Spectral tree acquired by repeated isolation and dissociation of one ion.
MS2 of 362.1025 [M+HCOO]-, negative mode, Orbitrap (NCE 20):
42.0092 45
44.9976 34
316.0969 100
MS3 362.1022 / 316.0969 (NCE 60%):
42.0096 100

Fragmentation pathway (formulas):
C16H17ClN5O3-, minus CH2O2 gives C15H15ClN5O-
{"formula": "C15H16ClN5O", "smiles": "CCCn1nnnc1NCc1ccc(-c2ccccc2Cl)o1"}
